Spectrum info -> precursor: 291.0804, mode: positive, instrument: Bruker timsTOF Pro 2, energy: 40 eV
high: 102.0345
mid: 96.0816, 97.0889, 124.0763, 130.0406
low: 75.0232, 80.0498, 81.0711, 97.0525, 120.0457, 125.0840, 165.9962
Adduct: [M+H-H2O]+
Formula: C14H16N2O4S
Fragments: 124.0763 C7H10NO+, 102.0345 C7H4N+, 96.0816 C6H10N+
Groups: carboxylic acid, nitrile, sulfonamide, benzene ring, pyrrolidine
Smiles: N#Cc1ccccc1S(=O)(=O)N1CCCC1CCC(=O)O
Name: 3-[1-(2-cyanobenzenesulfonyl)pyrrolidin-2-yl]propanoic acid
